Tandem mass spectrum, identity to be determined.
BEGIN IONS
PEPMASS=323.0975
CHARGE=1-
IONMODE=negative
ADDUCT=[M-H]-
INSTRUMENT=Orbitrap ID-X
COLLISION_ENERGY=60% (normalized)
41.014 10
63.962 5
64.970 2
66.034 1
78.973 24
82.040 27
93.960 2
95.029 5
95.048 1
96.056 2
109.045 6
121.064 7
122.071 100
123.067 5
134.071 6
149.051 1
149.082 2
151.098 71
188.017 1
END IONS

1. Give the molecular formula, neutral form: C14H17FN4O2S
2. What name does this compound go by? 3-{1-[(3-FLUOROPHENYL)METHANESULFONYL]PYRROLIDIN-2-YL}-5-METHYL-4H-1,2,4-TRIAZOLE
3. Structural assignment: Cc1nc(C2CCCN2S(=O)(=O)Cc2cccc(F)c2)n[nH]1
